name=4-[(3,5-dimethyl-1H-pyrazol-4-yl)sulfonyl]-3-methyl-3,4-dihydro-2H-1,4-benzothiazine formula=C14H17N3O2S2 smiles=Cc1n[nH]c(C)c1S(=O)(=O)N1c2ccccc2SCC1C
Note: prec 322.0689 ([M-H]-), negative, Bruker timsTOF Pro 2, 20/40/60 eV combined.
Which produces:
peak(94.0537, 37); peak(110.0485, 9); peak(158.0157, 100); peak(322.0688, 71)
